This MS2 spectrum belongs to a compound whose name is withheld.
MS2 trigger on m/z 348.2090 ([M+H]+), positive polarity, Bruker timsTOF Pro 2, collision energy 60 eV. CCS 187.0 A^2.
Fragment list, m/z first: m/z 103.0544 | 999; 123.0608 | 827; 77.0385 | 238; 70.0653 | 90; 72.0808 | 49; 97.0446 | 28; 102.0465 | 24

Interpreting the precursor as [M+H]+ gives M = 348.2090 - 1.0073, i.e. 347.2017 Da.
Mass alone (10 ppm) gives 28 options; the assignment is C19H26FN3O2, error +2.4 ppm, RDBE 8.
My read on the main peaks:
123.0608 C8H8F+, loss of C11H19N3O2
103.0544 C8H7+, loss of C11H20FN3O2
77.0385 C6H5+, loss of C13H22FN3O2; phenyl
72.0808 C4H10N+, loss of C15H17FN2O2
70.0653 C4H8N+, loss of C15H19FN2O2; pyrrolinium (proline/pyrrolidine immonium)
Suggested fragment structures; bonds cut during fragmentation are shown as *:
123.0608 *CCc1ccc(F)cc1
103.0544 *CCc1ccc(*)cc1
77.0385 *c1ccc(*)cc1
72.0808 *N1CCCC1
The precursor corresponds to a C19H26FN3O2 species with structure O=C(CN(CCc1ccc(F)cc1)C1CC1)NCC(=O)N1CCCC1.
